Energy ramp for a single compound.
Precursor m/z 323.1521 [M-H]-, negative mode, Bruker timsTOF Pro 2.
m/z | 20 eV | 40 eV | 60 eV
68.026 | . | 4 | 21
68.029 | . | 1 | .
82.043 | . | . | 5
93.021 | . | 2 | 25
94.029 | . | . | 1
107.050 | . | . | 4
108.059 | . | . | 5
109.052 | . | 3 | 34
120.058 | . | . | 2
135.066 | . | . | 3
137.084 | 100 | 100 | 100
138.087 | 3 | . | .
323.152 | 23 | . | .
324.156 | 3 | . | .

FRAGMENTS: 137.084 C6H9N4-, 109.052 C4H5N4-, 93.021 C3HN4-, 68.026 C2H2N3-
FORMULA: C18H20N4O2
SMILES: Cc1ccc2c(CC(=O)N3CCCC3c3nc[nH]n3)coc2c1C
